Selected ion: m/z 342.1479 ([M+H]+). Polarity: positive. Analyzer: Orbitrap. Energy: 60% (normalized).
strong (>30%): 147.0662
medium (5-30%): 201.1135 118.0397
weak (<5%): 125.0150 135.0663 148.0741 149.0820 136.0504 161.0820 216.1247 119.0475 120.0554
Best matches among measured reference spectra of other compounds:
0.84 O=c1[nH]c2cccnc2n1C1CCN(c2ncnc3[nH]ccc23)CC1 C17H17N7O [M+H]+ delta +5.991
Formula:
C18H20ClN5
Precursor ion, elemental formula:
C18H21ClN5+
Assign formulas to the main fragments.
201.1135 C11H13N4+, 149.0820 C7H9N4+, 148.0741 C7H8N4+, 147.0662 C7H7N4+, 135.0663 C6H7N4+, 125.0150 C7H6Cl+, 118.0397 C6H4N3+
Notable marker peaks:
125.0150 = chlorobenzyl
Compound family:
Piperidines / Benzylpiperidines
Annotation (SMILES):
c1cc2c(N3CCC(N)(Cc4ccc(Cl)cc4)CC3)ncnc2[nH]1
